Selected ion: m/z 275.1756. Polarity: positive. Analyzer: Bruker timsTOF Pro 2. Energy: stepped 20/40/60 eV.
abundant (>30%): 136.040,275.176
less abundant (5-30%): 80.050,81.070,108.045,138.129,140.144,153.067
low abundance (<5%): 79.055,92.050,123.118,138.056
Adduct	[M+H]+
Formula	C16H22N2O2
Fragments	153.067 C7H9N2O2+; 140.144 C9H18N+; 138.129 C9H16N+; 138.056 C7H8NO2+; 136.040 C7H6NO2+; 108.045 C6H6NO+; 81.070 C6H9+; 80.050 C5H6N+
Smiles	c1(C(=O)N2C(C)CC3CCCCC32)c[nH]c(=O)cc1C
